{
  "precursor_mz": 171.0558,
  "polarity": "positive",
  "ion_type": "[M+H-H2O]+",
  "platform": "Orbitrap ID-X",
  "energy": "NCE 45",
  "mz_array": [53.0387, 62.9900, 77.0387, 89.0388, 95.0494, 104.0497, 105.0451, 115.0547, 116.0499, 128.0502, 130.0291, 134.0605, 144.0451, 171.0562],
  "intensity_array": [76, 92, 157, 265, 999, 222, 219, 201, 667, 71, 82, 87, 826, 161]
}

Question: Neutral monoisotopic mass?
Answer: 188.0586
Question: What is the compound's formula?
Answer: C10H8N2O2
Question: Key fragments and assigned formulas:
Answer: 128.0502 C9H6N+, 77.0387 C6H5+
Question: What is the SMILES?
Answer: O=C(O)c1cn[nH]c1-c1ccccc1
